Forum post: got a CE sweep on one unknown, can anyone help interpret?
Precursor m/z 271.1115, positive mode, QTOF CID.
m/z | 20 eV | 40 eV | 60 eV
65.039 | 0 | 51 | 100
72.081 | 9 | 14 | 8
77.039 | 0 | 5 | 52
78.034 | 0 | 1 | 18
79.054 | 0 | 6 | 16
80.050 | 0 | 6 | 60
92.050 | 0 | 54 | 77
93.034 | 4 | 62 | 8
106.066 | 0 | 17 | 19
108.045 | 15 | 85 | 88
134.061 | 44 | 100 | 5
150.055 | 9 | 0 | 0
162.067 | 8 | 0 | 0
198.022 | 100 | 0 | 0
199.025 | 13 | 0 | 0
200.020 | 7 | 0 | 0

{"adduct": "[M+H]+", "fragments": "198.022 C8H8NO3S+, 134.061 C8H8NO+, 106.066 C7H8N+, 92.050 C6H6N+, 79.054 C6H7+, 77.039 C6H5+, 72.081 C4H10N+", "formula": "C12H18N2O3S", "smiles": "CCN(CC)S(=O)(=O)c1ccc(NC(C)=O)cc1", "name": "N-[4-(diethylsulfamoyl)phenyl]acetamide"}
